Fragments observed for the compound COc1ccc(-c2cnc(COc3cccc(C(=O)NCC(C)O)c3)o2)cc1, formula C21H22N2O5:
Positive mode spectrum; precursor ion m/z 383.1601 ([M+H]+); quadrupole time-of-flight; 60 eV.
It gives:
#m/z (Th)	RelativeIntensity
188.071	3
135.045	14
133.065	100
118.042	9
103.055	5
79.055	3
77.040	4
